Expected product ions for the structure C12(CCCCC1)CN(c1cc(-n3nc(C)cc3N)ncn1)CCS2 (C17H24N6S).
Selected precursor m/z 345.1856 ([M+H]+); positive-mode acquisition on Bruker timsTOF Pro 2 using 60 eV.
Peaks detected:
m/z & intensité \\
77.0393 & 12 \\
91.0550 & 13 \\
93.0706 & 18 \\
95.0483 & 23 \\
95.0862 & 18 \\
98.0719 & 29 \\
108.0563 & 11 \\
122.0629 & 21 \\
123.0677 & 19 \\
135.0675 & 15 \\
137.0823 & 10 \\
147.0682 & 20 \\
148.0757 & 15 \\
149.0811 & 19 \\
175.0876 & 12 \\
191.1046 & 19 \\
203.1046 & 100 \\
221.0607 & 11 \\
Collision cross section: 186.3
